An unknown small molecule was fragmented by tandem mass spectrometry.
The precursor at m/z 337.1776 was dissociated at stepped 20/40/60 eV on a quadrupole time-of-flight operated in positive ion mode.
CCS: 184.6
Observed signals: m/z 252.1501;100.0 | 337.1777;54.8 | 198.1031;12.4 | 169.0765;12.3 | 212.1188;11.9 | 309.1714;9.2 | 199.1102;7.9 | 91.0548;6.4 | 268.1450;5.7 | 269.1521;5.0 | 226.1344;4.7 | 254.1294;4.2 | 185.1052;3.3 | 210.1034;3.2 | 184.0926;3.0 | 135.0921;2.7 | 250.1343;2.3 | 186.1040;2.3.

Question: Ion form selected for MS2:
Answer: [M+H]+
Question: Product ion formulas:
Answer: 252.1501 C16H18N3+, 198.1031 C12H12N3+, 169.0765 C11H9N2+
Question: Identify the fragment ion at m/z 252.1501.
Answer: C16H18N3+
Question: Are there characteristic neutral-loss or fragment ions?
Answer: 91.0548 = benzyl/tropylium
Question: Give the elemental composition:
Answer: C18H20N6O
Question: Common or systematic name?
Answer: 1-(2-benzylpyrimidin-4-yl)-3-[(1H-1,2,3-triazol-1-yl)methyl]pyrrolidin-3-ol
Question: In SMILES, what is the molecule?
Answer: OC1(Cn2ccnn2)CCN(c2ccnc(Cc3ccccc3)n2)C1
